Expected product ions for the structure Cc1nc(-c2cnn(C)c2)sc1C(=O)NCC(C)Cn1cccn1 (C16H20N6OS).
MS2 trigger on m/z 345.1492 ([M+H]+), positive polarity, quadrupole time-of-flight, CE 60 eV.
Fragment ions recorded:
> add_peak(206.039, 162) = C9H8N3OS+
> add_peak(180.060, 41) = C8H10N3S+
> add_peak(178.045, 999) = C8H8N3S+
> add_peak(139.033, 24) = C6H7N2S+
> add_peak(137.018, 680) = C6H5N2S+
> add_peak(134.073, 79) = C7H8N3+
> add_peak(123.093, 51) = C7H11N2+
> add_peak(112.022, 37)
> add_peak(110.007, 86) = C5H4NS+
> add_peak(108.056, 209)
> add_peak(82.996, 27) = C4H3S+
> add_peak(70.996, 210)
